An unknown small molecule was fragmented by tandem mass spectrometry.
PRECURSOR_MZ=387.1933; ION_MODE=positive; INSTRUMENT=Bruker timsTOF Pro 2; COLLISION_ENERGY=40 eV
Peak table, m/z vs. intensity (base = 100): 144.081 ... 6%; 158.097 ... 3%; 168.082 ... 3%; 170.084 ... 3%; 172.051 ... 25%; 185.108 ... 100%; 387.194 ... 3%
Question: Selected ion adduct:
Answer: [M+H]+
Question: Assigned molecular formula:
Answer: C22H22N6O
Question: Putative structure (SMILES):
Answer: Cc1nn(-c2ccccc2)c(C)c1CN(C)C(=O)c1ccc(-n2cncn2)cc1
